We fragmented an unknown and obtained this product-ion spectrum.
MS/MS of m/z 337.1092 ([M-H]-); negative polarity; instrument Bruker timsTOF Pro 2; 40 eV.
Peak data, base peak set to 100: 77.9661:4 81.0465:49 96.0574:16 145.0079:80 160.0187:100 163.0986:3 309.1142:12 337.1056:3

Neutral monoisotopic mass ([M-H]-): 337.1092 + 1.0073 = 338.1165 Da
74 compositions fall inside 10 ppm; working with C13H18N6O3S (+1.1 ppm; RDBE 8).
Breaking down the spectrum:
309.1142 C12H17N6O2S-, loss of carbon monoxide (CO)
163.0986 C8H11N4-, loss of C5H6N2O3S
160.0187 C4H6N3O2S-, loss of C9H11N3O
145.0079 C4H5N2O2S-, loss of C9H12N4O
96.0574 C4H6N3-, loss of C9H11N3O3S
81.0465 C4H5N2-, loss of C9H12N4O3S
77.9661 NO2S-, loss of C13H17N5O
This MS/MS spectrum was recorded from Cn1nccc1N1CCCC(NS(=O)(=O)c2ccnn2C)C1=O, which has the formula C13H18N6O3S.
